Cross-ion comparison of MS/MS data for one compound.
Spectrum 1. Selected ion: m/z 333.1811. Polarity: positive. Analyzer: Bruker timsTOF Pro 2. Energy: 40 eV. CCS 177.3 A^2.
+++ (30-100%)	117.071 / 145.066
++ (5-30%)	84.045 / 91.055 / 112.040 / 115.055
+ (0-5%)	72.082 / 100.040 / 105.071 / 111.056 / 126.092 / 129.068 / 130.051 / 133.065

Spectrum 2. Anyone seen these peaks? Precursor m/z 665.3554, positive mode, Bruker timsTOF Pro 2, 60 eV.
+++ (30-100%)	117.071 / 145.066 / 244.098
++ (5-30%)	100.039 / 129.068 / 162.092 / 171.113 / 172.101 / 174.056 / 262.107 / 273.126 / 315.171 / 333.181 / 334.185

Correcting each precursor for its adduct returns 332.1738 from 333.1811 as [M+H]+, 332.1741 from 665.3554 as [2M+H]+.
1. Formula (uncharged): C18H24N2O4
2. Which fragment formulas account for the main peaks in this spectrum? from the [2M+H]+ precursor, 244.098 C14H14NO3+; 162.092 C10H12NO+; 145.066 C10H9O+; 129.068 C5H9N2O2+; 117.071 C9H9+
3. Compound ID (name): 2-benzyl-3-{[5-oxo-1-(propan-2-yl)pyrrolidin-3-yl]formamido}propanoic acid
4. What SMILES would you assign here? CC(C)N1CC(C(=O)NCC(Cc2ccccc2)C(=O)O)CC1=O
